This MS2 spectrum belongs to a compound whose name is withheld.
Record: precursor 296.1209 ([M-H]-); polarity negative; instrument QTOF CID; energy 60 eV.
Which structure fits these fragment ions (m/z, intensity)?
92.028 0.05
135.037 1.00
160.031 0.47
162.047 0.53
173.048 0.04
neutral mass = 297.1277
formula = C17H16FN3O
rdbe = 11
groups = alcohol; benzene ring; pyrimidine; aryl fluoride
smiles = OCCC(Nc1ncnc2ccc(F)cc12)c1ccccc1
